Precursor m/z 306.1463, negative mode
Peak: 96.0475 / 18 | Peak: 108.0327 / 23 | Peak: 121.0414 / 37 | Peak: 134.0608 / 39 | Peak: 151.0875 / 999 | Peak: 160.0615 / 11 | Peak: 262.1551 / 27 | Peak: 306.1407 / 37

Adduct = [M-H]-
Formula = C15H21N3O4
Fragments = 151.0875 C8H11N2O-, 134.0608 C8H8NO-, 121.0414 C6H5N2O-
Smiles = C(=O)(O)C1(C)CCN(C(=O)c2ccc(=O)n(CCCC)n2)C1
Instrument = Bruker timsTOF Pro 2
Collision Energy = 40 eV
Ccs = 179.1
